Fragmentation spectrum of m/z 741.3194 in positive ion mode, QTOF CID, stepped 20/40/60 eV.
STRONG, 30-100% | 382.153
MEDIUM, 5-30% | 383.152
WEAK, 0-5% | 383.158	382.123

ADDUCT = [2M+Na]+
FORMULA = C19H22FN3O3
